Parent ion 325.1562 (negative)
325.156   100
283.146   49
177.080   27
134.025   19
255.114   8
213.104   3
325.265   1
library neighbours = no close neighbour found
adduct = [M-H]-
candidate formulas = C12H22N8OS (-0.8 ppm), C19H22N2O3 (+1.3 ppm), C10H27N6O2PS (-5.8 ppm); 39 CHNOPSFCl formulas within 10 ppm
formula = C19H22N2O3
precursor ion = C19H21N2O3-
smiles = CC(=O)Nc1cccc(COc2cccc(NC(=O)C(C)C)c2)c1
name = N-{3-[(3-acetamidophenyl)methoxy]phenyl}-2-methylpropanamide
instrument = Bruker timsTOF Pro 2
collision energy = 20 eV
ccs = 177.3
